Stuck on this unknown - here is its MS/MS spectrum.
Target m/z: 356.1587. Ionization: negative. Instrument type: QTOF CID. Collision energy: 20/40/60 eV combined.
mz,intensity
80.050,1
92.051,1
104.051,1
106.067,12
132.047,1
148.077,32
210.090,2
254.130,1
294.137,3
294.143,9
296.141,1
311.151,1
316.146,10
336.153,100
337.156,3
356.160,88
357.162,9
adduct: [M-H]-
fragments: 336.153 C17H20F2N3O2-; 316.146 C17H19FN3O2-; 106.067 C7H8N-
neutral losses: FH (hydrogen fluoride) to 336.153
formula: C17H22F3N3O2
rdbe: 7
smiles: CC(=O)Nc1ccc(C)c(C(=O)NCC2CCN(CC(F)(F)F)C2)c1
